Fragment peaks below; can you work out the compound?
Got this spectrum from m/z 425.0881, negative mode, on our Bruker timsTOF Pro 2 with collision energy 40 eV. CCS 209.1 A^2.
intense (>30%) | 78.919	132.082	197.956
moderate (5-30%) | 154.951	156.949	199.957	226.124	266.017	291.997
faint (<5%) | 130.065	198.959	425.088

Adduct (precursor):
[M-H]-
Which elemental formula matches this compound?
C22H23BrN2O2
Predicted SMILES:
O=C(Nc1ccc2c(c1)CCC2)C1CCN(C(=O)c2ccc(Br)cc2)CC1
Molecule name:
1-(4-bromobenzoyl)-N-(2,3-dihydro-1H-inden-5-yl)piperidine-4-carboxamide
